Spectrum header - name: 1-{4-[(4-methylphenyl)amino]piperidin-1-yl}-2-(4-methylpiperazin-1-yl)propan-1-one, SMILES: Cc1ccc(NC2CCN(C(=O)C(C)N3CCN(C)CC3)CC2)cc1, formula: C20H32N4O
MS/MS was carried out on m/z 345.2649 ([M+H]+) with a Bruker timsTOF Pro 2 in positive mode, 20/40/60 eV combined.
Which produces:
70.0667:35 = C4H8N+
84.0822:199 = C5H10N+
98.0849:53 = C5H10N2+
112.1007:42 = C6H12N2+
127.1241:999 = C7H15N2+
345.2659:765 = C20H33N4O+
Collision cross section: 194.1
